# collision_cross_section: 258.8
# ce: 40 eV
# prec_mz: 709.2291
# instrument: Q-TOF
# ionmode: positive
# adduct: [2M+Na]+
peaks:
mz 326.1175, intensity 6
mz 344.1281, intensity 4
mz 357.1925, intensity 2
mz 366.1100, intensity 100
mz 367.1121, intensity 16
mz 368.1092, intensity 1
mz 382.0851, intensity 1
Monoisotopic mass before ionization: 343.1202. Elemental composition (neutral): C14H21N3O5S.
